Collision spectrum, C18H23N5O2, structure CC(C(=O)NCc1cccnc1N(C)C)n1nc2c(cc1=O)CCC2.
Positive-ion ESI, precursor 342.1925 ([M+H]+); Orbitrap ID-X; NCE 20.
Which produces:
Intense [> 30 %]: 123.092 135.092 191.081 342.193. Moderate [5–30 %]: 163.087.
